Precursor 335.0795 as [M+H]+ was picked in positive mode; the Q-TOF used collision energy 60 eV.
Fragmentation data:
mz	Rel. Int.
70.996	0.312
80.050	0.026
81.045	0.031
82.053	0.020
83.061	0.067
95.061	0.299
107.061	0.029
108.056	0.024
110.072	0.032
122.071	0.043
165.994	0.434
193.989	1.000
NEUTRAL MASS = 334.0711
PRECURSOR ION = C12H14F3N4O2S+
FORMULA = C12H13F3N4O2S
RDBE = 7
GROUPS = amide, alcohol, pyrazole, thiazole, trifluoromethyl
SMILES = Cc1nc(C(F)(F)F)sc1C(=O)NC(CO)c1ccnn1C
